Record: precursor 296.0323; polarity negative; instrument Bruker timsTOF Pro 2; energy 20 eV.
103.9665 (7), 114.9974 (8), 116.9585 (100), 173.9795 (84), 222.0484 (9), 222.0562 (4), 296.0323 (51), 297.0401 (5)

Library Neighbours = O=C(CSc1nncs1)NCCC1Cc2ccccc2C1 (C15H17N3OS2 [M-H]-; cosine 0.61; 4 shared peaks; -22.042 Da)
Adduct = [M-H]-
Formula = C12H12FN3OS2
Fragments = 173.9795 C4H4N3OS2-, 116.9585 C2HN2S2-
Smiles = O=C(CSc1nncs1)NCCc1ccccc1F
Name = N-[2-(2-fluorophenyl)ethyl]-2-(1,3,4-thiadiazol-2-ylsulfanyl)acetamide
